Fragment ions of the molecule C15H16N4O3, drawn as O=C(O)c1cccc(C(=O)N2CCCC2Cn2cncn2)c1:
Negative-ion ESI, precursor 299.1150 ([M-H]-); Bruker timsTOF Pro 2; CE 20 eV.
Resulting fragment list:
# m/z | height
68.0266 | 0.15
149.0834 | 0.02
172.0773 | 0.02
177.0785 | 0.39
184.0508 | 0.05
186.0677 | 0.28
228.1155 | 0.31
255.1270 | 0.18
299.1158 | 1.00
CCS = 170.9
